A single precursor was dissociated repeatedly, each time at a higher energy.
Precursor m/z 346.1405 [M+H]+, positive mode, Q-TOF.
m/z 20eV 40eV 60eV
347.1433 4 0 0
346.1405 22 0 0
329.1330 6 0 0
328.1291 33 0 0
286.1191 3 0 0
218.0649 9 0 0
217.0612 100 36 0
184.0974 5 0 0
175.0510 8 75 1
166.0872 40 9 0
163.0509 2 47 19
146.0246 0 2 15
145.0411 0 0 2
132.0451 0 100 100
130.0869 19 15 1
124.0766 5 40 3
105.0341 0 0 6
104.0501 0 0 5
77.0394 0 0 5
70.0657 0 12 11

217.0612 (C11H9N2O3+) is most intense at low collision energy but is overtaken by 132.0451 (C8H6NO+) at high collision energy.
Write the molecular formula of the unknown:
C17H19N3O5
Which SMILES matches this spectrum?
O=C(CCn1c(=O)[nH]c(=O)c2ccccc21)N1CCCC1CC(=O)O
